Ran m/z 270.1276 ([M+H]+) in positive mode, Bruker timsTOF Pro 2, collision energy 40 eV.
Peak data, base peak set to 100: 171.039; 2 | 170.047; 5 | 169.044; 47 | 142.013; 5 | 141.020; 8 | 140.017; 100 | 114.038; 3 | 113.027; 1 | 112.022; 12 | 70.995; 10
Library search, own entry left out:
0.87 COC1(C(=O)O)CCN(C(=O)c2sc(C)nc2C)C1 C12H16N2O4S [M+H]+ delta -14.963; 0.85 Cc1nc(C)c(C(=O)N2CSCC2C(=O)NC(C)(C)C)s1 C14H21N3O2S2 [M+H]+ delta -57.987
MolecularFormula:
C12H19N3O2S
Composition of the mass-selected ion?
C12H20N3O2S+
Write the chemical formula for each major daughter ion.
169.044 C7H9N2OS+, 140.017 C6H6NOS+, 114.038 C5H8NS+, 112.022 C5H6NS+
Resolved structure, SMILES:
Cc1nc(C)c(C(=O)NCC(=O)NC(C)(C)C)s1
